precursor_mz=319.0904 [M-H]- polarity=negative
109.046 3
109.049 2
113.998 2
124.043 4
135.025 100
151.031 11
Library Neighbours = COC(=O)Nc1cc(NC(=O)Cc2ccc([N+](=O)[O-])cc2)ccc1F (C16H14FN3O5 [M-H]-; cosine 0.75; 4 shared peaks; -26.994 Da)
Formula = C16H14F2N2O3
Fragments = 151.031 C7H4FN2O-, 135.025 C8H4FO-
Groups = amide; methoxy; carbamate; benzene ring; aryl fluoride
Smiles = c1(NC(=O)Cc2ccc(F)cc2)ccc(F)c(NC(=O)OC)c1
Instrument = Bruker timsTOF Pro 2
Collision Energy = 60 eV
Ccs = 177.3
